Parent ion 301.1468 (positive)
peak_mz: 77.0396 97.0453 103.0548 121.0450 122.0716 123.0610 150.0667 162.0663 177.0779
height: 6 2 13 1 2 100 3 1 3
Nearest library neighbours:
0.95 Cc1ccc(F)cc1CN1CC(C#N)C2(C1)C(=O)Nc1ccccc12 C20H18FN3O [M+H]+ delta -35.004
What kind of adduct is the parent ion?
[M+H]+
Formula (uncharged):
C16H17FN4O
Identify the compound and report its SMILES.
Cc1ccc(F)cc1CNCCc1nnc(-c2ccco2)[nH]1
Instrument:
Bruker timsTOF Pro 2
Which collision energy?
40 eV
CCS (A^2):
169.6
